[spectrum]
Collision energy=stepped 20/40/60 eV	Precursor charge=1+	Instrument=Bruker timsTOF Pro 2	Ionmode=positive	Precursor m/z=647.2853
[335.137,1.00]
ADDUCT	[2M+Na]+
FORMULA	C18H20N2O3
FRAGMENTS	335.137 C18H20N2NaO3+
